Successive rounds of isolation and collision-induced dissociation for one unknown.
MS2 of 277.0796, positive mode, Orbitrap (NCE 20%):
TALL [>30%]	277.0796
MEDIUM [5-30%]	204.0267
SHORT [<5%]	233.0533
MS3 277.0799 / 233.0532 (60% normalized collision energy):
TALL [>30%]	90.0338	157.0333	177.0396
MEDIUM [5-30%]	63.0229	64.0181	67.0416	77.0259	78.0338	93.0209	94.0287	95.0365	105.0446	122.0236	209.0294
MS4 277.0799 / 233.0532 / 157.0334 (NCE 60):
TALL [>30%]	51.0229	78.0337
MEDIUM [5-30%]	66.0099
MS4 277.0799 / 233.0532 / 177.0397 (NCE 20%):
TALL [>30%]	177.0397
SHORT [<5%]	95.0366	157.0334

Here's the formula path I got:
C11H12F3N2O3+, minus C2H4O gives C9H8F3N2O2+, minus C2H3FNO gives C7H5F2NO+
C11H12F3N2O3+, minus C2H4O gives C9H8F3N2O2+, minus C2H2NO gives C7H6F3NO+
Precursor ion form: [M+H]+
What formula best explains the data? C11H11F3N2O3
Canonical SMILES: O=C(c1ccnc(OCC(F)(F)F)c1)N1CC(O)C1
